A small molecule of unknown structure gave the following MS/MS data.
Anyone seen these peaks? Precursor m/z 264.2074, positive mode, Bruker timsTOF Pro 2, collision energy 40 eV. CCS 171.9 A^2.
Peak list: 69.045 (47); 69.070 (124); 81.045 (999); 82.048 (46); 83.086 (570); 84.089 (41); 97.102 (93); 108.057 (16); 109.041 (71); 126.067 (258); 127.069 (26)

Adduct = [M+H]+
Neutral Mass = 263.1998
Precursor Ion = C15H26N3O+
Fragments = 126.067 C5H8N3O+; 109.041 C5H5N2O+; 97.102 C7H13+; 83.086 C6H11+; 81.045 C4H5N2+; 69.070 C5H9+; 69.045 C3H5N2+
Formula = C15H25N3O
Rdbe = 5
Groups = amide; pyrazole
Name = 2-(1H-pyrazol-1-yl)-N-(3,3,5,5-tetramethylcyclohexyl)acetamide
Smiles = CC1(C)CC(NC(=O)Cn2cccn2)CC(C)(C)C1
